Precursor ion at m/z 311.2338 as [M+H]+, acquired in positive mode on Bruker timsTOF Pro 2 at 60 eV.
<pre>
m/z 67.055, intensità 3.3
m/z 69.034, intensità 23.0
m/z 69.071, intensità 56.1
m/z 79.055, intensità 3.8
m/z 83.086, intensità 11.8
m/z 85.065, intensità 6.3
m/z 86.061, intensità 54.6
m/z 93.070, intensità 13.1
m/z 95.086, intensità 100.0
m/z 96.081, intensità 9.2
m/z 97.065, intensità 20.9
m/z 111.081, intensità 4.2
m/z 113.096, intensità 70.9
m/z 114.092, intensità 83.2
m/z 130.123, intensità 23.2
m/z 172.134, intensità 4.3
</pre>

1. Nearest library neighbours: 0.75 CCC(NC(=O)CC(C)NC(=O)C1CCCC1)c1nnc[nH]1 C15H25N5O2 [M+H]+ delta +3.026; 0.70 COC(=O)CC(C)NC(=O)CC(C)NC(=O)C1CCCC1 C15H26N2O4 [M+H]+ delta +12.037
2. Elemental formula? C17H30N2O3
3. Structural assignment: CC(CC(=O)NCC1(C)CCOCC1)NC(=O)C1CCCC1
